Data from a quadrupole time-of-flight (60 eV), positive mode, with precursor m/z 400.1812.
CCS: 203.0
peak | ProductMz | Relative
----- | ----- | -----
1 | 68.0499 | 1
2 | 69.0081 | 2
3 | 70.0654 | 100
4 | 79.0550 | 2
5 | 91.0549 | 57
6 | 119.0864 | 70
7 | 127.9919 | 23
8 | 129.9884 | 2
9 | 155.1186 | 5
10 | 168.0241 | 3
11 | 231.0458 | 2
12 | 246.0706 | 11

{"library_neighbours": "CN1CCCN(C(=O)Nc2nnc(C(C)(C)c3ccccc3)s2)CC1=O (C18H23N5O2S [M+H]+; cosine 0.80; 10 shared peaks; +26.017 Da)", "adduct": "[M+H]+", "formula": "C20H25N5O2S", "precursor_ion": "C20H26N5O2S+", "fragments": "246.0706 C12H12N3OS+; 155.1186 C8H15N2O+; 127.9919 C3H2N3OS+; 119.0864 C9H11+; 70.0654 C4H8N+", "smiles": "CC(C)(c1ccccc1)c1nnc(NC(=O)N2CCCC2C(=O)NC2CC2)s1"}
